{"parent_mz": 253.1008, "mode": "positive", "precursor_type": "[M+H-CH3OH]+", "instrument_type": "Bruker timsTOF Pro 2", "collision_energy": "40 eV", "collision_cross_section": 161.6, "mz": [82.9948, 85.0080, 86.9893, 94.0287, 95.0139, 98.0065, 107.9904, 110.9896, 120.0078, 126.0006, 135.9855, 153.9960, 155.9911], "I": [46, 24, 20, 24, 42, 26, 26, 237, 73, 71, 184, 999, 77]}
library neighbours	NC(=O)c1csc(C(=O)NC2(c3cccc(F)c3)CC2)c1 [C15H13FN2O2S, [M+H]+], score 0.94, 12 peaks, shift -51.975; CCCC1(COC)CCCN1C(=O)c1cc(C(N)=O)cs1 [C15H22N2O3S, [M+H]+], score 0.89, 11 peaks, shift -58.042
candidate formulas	C13H20N2O3S (+1.0 ppm), C11H25O4PS (-4.9 ppm), C11H19F3N2OS (+9.6 ppm); 31 CHNOPSFCl formulas within 10 ppm
formula	C13H20N2O3S
smiles	CCCCC(COC)NC(=O)c1cc(C(N)=O)cs1
name	N2-(1-methoxyhexan-2-yl)thiophene-2,4-dicarboxamide
